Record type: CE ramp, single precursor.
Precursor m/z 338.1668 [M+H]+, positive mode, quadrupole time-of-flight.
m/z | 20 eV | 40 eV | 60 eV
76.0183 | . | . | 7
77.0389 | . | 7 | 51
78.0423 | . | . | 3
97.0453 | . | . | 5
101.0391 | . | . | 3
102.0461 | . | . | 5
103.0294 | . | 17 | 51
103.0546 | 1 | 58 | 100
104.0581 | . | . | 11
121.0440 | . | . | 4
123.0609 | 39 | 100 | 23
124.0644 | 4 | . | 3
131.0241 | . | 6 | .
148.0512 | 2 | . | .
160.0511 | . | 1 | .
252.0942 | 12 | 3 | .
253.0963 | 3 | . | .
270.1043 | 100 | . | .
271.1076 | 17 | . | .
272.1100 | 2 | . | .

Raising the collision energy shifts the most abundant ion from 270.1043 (C15H13FN3O+) to 103.0546 (C8H7+).
Fragments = 270.1043 C15H13FN3O+; 252.0942 C15H11FN3+; 123.0609 C8H8F+; 103.0546 C8H7+; 103.0294 C6H3N2+; 77.0389 C6H5+
Formula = C20H20FN3O
Smiles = N#Cc1ccc(C(=O)N(CCc2cccc(F)c2)C2CCCC2)nc1
